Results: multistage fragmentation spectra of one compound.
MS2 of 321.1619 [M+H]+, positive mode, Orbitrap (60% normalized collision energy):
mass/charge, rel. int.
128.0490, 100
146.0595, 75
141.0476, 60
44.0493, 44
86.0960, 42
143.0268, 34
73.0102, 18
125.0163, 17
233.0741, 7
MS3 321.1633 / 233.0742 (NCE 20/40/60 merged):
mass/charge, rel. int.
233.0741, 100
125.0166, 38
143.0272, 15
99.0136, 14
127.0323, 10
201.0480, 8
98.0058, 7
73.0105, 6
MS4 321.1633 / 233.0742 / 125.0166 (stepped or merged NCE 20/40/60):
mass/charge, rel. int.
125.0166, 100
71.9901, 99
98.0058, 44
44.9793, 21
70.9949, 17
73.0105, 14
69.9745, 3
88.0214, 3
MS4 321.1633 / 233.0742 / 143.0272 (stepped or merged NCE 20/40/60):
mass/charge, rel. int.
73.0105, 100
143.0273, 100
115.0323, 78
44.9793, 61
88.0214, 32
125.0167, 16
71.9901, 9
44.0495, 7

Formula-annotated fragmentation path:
C17H25N2O2S+, minus C5H12O gives C12H13N2OS+
Formula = C17H24N2O2S
Smiles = CCCCN(CCCC)S(=O)(=O)c1cccc2cccnc12
